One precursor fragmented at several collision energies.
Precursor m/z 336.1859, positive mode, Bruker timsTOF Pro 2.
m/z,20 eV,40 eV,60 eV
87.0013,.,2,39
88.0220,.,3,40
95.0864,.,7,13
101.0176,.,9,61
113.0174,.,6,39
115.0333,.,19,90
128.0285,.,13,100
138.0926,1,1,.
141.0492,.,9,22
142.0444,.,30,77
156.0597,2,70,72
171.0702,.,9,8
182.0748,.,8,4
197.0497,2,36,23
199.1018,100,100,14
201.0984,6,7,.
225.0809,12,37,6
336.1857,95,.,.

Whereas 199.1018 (C8H15N4S+) is the most intense fragment under gentle conditions, 128.0285 (C4H6N3S+) prevails under harsh ones.
Adduct: [M+H]+
Formula: C16H25N5OS
Smiles: Cc1nsc(N2CCCN(C(=O)NCC3CC=CCC3)CC2)n1
Name: N-[(cyclohex-3-en-1-yl)methyl]-4-(3-methyl-1,2,4-thiadiazol-5-yl)-1,4-diazepane-1-carboxamide
